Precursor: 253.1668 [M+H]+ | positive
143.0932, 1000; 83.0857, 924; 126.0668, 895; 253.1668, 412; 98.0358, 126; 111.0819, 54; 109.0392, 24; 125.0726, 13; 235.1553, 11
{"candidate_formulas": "C10H25N2O3P (-3.0 ppm), C12H20N4O2 (+3.6 ppm), C11H25ClN2O2 (-3.7 ppm), C9H24N4O2S (-9.8 ppm); 7 CHNOPSFCl formulas within 10 ppm", "formula": "C12H20N4O2", "precursor_ion": "C12H21N4O2+", "smiles": "O=C(NCCCc1n[nH]c(=O)[nH]1)C1CCCCC1", "instrument": "Bruker timsTOF Pro 2", "collision_energy": "20/40/60 eV combined", "ccs": "164.5"}
